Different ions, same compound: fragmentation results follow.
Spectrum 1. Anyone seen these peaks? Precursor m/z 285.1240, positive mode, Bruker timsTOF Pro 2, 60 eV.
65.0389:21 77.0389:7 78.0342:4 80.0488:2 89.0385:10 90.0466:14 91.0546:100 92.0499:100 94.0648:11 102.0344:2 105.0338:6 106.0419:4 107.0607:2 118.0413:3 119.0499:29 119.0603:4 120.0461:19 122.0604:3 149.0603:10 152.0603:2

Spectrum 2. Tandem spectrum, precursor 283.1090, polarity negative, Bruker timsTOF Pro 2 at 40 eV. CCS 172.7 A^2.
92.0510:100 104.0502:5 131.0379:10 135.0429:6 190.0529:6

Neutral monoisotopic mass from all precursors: 284.1167 from 285.1240 as [M+H]+; 284.1163 from 283.1090 as [M-H]-.
- Suggest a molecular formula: C16H16N2O3
- Fragment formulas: from the [M-H]- precursor, 190.0529 C10H8NO3-; 131.0379 C8H5NO-; 104.0502 C7H6N-; 92.0510 C6H6N-
- In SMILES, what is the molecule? COC(=O)c1cccc(CNC(=O)c2cccnc2C)c1
